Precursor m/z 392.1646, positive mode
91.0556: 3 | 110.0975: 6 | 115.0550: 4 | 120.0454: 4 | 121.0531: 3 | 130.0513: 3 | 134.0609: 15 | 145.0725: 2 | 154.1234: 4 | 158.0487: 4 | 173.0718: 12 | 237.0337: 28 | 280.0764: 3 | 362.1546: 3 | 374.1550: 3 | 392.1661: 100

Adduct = [M+H]+
Neutral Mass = 391.1566
Candidate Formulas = C13H31Cl2N5O2S (-0.6 ppm), C19H31ClFNS2 (+0.7 ppm), C19H25N3O4S (+1.9 ppm), C16H32ClF2NOS2 (-2.2 ppm), C13H27F2N3O6S (-3.9 ppm); 105 CHNOPSFCl formulas within 10 ppm
Formula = C19H25N3O4S
Neutral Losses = H2O (water) to 374.1550
Smiles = COc1ccccc1-n1cc(S(=O)(=O)N2CCCC3(CCOCC3)C2)cn1
Name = 2-{[1-(2-methoxyphenyl)-1H-pyrazol-4-yl]sulfonyl}-9-oxa-2-azaspiro[5.5]undecane
Instrument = Bruker timsTOF Pro 2
Collision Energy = stepped 20/40/60 eV
Ccs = 197.9
